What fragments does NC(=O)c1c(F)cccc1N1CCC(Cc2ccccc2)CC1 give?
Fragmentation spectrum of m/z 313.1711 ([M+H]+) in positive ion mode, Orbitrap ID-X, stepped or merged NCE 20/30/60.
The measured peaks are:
Big peaks [30-100%]: 296.145	313.171. Mid-size peaks [5-30%]: 91.054	115.054	117.070	129.070	136.056	148.056	152.051	164.051	178.066	186.071	204.082. Small peaks [0-5%]: 124.056	177.058	268.113.
